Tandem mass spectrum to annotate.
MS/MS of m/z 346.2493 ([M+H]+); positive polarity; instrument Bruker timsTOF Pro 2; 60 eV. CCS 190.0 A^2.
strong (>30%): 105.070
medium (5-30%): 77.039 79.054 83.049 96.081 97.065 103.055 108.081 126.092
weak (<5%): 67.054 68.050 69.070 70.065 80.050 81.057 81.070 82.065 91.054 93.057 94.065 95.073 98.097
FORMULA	C20H31N3O2
SMILES	Cc1cccc(CNC(=O)CN2CCC(CO)(NCC3CC3)CC2)c1
NAME	2-{4-[(cyclopropylmethyl)amino]-4-(hydroxymethyl)piperidin-1-yl}-N-[(3-methylphenyl)methyl]acetamide
